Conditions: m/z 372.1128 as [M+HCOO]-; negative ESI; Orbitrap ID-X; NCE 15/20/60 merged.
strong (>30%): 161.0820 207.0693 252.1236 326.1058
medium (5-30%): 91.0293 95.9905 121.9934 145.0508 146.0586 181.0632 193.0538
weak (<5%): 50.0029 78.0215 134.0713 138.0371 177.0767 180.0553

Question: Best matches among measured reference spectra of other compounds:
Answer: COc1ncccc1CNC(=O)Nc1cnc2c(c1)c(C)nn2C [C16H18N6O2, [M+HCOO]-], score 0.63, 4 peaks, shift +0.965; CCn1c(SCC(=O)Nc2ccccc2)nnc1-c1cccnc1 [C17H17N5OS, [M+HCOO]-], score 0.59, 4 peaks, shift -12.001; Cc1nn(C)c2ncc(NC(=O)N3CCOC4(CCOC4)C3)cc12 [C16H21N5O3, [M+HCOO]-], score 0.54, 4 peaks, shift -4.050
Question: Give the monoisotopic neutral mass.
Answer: 327.1154
Question: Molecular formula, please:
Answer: C16H17N5OS
Question: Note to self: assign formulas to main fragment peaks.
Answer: 326.1058 C16H16N5OS-; 193.0538 C8H9N4S-; 161.0820 C8H9N4-; 145.0508 C7H5N4-
Question: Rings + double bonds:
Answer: 11
Question: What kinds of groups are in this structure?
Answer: amide; thioether; benzene ring
Question: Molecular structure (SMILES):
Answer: C(=O)(CSc1ccc2nnc(C(C)C)n2n1)Nc1ccccc1
